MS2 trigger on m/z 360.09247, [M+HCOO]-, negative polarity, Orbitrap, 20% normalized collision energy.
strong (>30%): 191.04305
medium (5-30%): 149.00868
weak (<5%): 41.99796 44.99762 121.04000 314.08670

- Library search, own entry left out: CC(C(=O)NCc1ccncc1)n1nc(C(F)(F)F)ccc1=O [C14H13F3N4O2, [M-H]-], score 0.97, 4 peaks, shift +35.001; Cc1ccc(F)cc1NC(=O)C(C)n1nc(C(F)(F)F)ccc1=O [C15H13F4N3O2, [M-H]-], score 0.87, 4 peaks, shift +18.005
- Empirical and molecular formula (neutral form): C12H12F3N5O2
- functional_groups: amide; pyrazole; trifluoromethyl
- Propose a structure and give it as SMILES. CC(C(=O)Nc1cnn(C)c1)n1nc(C(F)(F)F)ccc1=O
